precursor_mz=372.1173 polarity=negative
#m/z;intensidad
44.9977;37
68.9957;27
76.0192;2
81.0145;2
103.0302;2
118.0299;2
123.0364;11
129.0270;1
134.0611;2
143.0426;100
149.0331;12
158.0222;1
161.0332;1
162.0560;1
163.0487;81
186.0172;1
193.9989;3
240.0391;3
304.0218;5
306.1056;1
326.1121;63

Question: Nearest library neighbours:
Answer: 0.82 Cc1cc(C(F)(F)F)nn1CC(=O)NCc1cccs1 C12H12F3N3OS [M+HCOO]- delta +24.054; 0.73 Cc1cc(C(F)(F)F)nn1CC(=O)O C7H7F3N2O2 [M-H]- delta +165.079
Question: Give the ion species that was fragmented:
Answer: [M+HCOO]-
Question: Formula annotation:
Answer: C15H16F3N3O2
Question: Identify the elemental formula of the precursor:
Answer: C16H17F3N3O4-
Question: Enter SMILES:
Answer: COc1ccc(CNC(=O)Cn2nc(C(F)(F)F)cc2C)cc1
Question: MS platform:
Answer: Orbitrap ID-X, MSn scans merged into one pseudo-MS2
Question: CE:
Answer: NCE 15/20/40/60 merged
